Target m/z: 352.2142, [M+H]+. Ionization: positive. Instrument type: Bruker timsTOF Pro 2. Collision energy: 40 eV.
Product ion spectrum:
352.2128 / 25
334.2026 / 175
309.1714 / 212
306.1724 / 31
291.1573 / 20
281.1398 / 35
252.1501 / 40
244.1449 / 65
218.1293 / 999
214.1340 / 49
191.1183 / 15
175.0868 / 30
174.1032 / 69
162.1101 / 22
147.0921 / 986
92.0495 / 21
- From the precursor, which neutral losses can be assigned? H2O (water) to 334.2026; C4H9N (pyrrolidine) to 281.1398
- Neutral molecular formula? C20H25N5O
- Annotated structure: O=C(c1cc(N2CCCC2)ccn1)N1CCN(Cc2ccncc2)CC1
- What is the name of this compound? 1-[(pyridin-4-yl)methyl]-4-[4-(pyrrolidin-1-yl)pyridine-2-carbonyl]piperazine
